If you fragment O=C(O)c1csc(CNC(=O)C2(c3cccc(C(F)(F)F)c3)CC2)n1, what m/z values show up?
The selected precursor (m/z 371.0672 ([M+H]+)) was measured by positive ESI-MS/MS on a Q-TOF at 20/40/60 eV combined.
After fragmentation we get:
mass, Rel. Int.
185.058, 1.000
165.052, 0.746
371.068, 0.281
213.053, 0.254
116.062, 0.169
145.045, 0.156
353.057, 0.125
164.044, 0.102
115.055, 0.065
141.996, 0.047
183.042, 0.044
141.012, 0.039
159.042, 0.023
